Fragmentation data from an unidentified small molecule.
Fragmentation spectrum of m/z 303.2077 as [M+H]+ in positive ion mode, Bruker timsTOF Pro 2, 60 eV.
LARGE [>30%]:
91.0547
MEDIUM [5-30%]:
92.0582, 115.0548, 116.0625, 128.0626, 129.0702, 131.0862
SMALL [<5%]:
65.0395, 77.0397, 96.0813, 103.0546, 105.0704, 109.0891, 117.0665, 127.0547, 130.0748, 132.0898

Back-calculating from [M+H]+, 303.2077 - 1.0073 yields a neutral mass of 302.2004 Da.
Mass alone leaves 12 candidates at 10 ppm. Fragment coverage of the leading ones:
C11H26N8S +1.0 ppm, 53%
C18H26N2O2 +3.3 ppm, 98%
C8H24F2N8O2 +4.6 ppm, 11%
C11H23FN8O +8.4 ppm, 69%
C13H24F2N6 -8.7 ppm, 74%
The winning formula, C18H26N2O2, shows a +3.3 ppm deviation and RDBE 7.
What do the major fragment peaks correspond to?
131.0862 C10H11+, loss of C8H16N2O2
129.0702 C10H9+, loss of C8H18N2O2
116.0625 C9H8+, loss of C9H19N2O2
115.0548 C9H7+, loss of C9H20N2O2
91.0547 C7H7+, loss of C11H20N2O2; benzyl/tropylium
Give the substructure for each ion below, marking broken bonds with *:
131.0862 *CCC=Cc1ccccc1
129.0702 *CCC=Cc1ccccc1
116.0625 *CC=Cc1ccccc1
115.0548 *CC=Cc1ccccc1
The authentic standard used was 2-[3-hydroxy-1-(4-phenylbut-3-en-1-yl)piperidin-3-yl]-N-methylacetamide, C18H26N2O2, SMILES CNC(=O)CC1(O)CCCN(CCC=Cc2ccccc2)C1.
